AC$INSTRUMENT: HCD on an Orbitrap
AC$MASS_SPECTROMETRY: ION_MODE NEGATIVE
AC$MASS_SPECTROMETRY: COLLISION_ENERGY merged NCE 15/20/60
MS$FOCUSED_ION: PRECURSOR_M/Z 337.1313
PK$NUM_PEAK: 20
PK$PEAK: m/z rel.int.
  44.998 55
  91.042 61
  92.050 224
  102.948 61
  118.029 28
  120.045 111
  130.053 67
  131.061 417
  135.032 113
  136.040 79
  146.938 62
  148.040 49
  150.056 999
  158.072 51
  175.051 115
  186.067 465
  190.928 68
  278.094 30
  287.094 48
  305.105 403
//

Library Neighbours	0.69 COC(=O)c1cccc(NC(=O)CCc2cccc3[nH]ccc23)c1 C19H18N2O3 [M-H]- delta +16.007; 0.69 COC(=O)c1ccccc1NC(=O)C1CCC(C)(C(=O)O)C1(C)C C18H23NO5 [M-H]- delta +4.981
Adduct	[M-H]-
Neutral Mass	338.1379
Formula	C18H18N4O3
Precursor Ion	C18H17N4O3-
Neutral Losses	CH4O (methanol) to 305.105
Smiles	COC(=O)c1ccccc1NC(=O)CNCn1cnc2ccccc21
Name	methyl 2-({[(1H-benzimidazol-1-ylmethyl)amino]acetyl}amino)benzoate
